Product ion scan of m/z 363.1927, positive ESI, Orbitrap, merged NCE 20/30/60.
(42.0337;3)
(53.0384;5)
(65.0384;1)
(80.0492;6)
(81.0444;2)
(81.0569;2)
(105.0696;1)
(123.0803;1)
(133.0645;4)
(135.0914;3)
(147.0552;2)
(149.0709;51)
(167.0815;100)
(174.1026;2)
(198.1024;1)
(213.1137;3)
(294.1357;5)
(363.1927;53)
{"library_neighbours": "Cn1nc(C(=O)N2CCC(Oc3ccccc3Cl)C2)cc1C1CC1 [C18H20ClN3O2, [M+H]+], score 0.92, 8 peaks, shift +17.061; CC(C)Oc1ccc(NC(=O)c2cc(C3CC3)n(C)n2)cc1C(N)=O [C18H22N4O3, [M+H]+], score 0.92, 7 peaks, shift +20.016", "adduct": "[M+H]+", "formula": "C20H22N6O", "smiles": "Cn1nc(C(=O)Nc2nc3ccccc3nc2N2CCCC2)cc1C1CC1"}
